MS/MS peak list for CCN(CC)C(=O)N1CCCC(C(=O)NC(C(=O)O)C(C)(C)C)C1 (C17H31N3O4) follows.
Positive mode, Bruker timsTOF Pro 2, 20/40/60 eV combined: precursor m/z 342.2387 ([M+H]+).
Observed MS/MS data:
342.239 → 1.00 (C17H32N3O4+), 269.151 → 0.18 (C13H21N2O4+), 241.156 → 0.50 (C12H21N2O3+), 223.145 → 0.18 (C12H19N2O2+), 211.145 → 0.54 (C11H19N2O2+), 197.166 → 0.38 (C11H21N2O+), 100.076 → 0.26 (C5H10NO+), 86.097 → 0.23 (C5H12N+)
Ion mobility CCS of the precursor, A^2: 184.9
